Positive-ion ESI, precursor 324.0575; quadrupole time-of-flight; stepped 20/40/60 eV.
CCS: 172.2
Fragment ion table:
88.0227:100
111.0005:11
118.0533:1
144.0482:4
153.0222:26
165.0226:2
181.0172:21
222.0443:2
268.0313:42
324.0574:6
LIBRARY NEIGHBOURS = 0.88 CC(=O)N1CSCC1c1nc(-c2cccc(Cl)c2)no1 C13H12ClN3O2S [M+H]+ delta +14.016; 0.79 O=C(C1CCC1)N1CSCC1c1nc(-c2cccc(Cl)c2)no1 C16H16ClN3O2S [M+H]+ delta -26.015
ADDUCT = [M+H]+
CANDIDATE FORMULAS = C14H11ClF5N (+0.6 ppm), C10H15FN3O4PS (-0.8 ppm), C8H18FNO7S2 (-2.0 ppm), C14H14ClN3O2S (+2.2 ppm), C9H14ClF4N3OS (+6.2 ppm); 87 CHNOPSFCl formulas within 10 ppm
FORMULA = C14H14ClN3O2S
PRECURSOR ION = C14H15ClN3O2S+
FRAGMENTS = 268.0313 C11H11ClN3OS+; 181.0172 C8H6ClN2O+; 153.0222 C7H6ClN2+; 111.0005 C4H3N2S+; 88.0227 C3H6NS+
GROUPS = amide, thioether, benzene ring, aryl chloride
SMILES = CCC(=O)N1CSCC1c1nc(-c2cccc(Cl)c2)no1
